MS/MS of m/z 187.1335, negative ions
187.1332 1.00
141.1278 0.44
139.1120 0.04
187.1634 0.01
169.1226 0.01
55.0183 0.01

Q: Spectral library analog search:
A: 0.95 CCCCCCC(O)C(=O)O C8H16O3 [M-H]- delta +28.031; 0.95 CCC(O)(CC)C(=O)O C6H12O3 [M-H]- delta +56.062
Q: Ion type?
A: [M-H]-
Q: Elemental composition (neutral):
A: C10H20O3
Q: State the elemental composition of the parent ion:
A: C10H19O3-
Q: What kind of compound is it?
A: Organic acids and derivatives > Hydroxy acids and derivatives
Q: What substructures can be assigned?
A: carboxylic acid; alcohol; long alkyl chain
Q: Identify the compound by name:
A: hydroxydecanoic acid
Q: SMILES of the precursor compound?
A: CCCCCCCCC(O)C(=O)O
Q: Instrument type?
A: Orbitrap ID-X
Q: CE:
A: NCE 20/45/60 merged
